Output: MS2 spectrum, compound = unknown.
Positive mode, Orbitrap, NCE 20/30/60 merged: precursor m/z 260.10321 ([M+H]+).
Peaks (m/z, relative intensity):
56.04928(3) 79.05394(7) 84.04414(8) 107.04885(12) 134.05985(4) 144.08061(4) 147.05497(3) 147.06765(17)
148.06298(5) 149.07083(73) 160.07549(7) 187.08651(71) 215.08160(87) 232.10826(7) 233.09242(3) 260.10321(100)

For [M+H]+ the neutral molecule weighs 260.10321 - 1.0073 = 259.0959.
10 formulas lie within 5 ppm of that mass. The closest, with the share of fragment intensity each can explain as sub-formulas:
C13H13N3O3 +0.9 ppm, 100%
C6H19ClN5O2P -2.1 ppm, 68%
C10H14FN3O4 -3.5 ppm, 42%
C8H14ClN7O +4.2 ppm, 59%
C7H14N7O2P +4.9 ppm, 68%
Assigned: C13H13N3O3; ppm error +0.9; rings + double bonds 9.
Candidate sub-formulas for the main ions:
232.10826 C12H14N3O2+, loss of carbon monoxide (CO)
215.08160 C12H11N2O2+, loss of formamide (or NH3 + CO) (CH3NO)
187.08651 C11H11N2O+, loss of C2H3NO2
160.07549 C10H10NO+, loss of C3H4N2O2
149.07083 C8H9N2O+, loss of C5H5NO2
148.06298 C8H8N2O+, loss of C5H6NO2
84.04414 C4H6NO+, loss of C9H8N2O2
Each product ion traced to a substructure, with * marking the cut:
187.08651 *CCC(*)Nc1nc2cc(C)ccc2o1
149.07083 *Nc1nc2cc(C)ccc2o1
148.06298 *Nc1nc2cc(C)ccc2o1
With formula C13H13N3O3, the structure that explains the spectrum is Cc1ccc2oc(NC3CCC(=O)NC3=O)nc2c1.
